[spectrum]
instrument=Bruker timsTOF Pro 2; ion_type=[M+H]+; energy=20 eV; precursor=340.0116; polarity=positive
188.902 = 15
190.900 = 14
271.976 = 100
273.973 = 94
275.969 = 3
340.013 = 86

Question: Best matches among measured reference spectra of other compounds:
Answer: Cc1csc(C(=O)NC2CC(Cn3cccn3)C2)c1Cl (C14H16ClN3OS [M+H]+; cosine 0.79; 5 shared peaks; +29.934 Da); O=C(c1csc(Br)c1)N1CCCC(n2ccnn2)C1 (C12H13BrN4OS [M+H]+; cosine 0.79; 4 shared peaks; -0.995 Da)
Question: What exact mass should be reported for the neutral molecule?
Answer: 339.0041
Question: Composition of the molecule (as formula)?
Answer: C13H14BrN3OS
Question: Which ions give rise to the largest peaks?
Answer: 271.976 C10H11BrNOS+; 188.902 C5H2BrOS+
Question: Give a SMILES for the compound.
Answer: O=C(c1csc(Br)c1)N1CCCC(n2ccnc2)C1
Question: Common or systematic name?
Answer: 1-(5-bromothiophene-3-carbonyl)-3-(1H-imidazol-1-yl)piperidine
